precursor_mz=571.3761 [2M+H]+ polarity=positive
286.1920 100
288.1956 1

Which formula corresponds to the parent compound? C17H23N3O
Major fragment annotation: 286.1920 C17H24N3O+
Instrument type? Bruker timsTOF Pro 2
Which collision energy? 20 eV
CCS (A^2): 251.4
